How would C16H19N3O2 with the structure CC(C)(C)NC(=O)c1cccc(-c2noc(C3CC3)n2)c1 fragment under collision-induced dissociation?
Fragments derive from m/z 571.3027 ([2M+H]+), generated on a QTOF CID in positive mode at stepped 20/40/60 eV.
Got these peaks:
[69.035,5] <C4H5O+>; [187.086,7] <C11H11N2O+>; [213.066,6] <C12H9N2O2+>; [230.093,97] <C12H12N3O2+>; [286.155,100] <C16H20N3O2+>
Ion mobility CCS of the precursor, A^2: 233.8
